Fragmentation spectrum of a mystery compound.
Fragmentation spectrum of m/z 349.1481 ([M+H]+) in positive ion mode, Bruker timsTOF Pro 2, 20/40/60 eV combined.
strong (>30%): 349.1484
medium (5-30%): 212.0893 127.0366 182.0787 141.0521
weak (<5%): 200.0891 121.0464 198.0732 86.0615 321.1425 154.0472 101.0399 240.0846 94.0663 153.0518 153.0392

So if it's [M+H]+, the molecule itself is 349.1481 - 1.0073 = 348.1408 Da.
Formula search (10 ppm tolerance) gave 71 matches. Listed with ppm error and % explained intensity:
C14H19F3N4O3 -0.3 ppm, 100%
C12H16N10O3 +0.4 ppm, 100%
C17H18F2N4O2 +3.0 ppm, 100%
Coverage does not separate C17H18F2N4O2 from C12H16N10O3; the formula is C17H18F2N4O2 (+3.0 ppm, RDBE 10).
Observed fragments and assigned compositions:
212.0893 C11H12F2NO+, loss of C6H7N3O
200.0891 C10H12F2NO+, loss of C7H7N3O
182.0787 C10H10F2N+, loss of C7H9N3O2
141.0521 C8H7F2+, loss of C9H12N4O2
127.0366 C7H5F2+, loss of C10H14N4O2
Matched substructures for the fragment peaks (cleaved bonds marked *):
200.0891 *N1CCOC(c2ccc(F)cc2F)C1
141.0521 *CC(*)c1ccc(F)cc1F
127.0366 *C(*)c1ccc(F)cc1F
Identified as O=C(Cn1cc(C2CC2)nn1)N1CCOC(c2ccc(F)cc2F)C1 (molecular formula C17H18F2N4O2).
